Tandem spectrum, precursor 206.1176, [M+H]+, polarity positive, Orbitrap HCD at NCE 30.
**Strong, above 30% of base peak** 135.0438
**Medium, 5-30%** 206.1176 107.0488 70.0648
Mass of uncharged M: 205.1103
Ion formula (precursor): C12H16NO2+
Assign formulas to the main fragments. 135.0438 C8H7O2+, 107.0488 C7H7O+, 70.0648 C4H8N+
Assign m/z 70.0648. C4H8N+
Losses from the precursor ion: C4H9N (pyrrolidine) to 135.0438
What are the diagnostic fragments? 70.0648 = pyrrolinium (proline/pyrrolidine immonium)
What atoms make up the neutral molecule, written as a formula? C12H15NO2
double_bond_equivalents: 6
Can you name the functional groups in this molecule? carboxylic acid; tertiary amine; benzene ring; pyrrolidine
What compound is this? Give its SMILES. O=C(O)c1ccc(CN2CCCC2)cc1
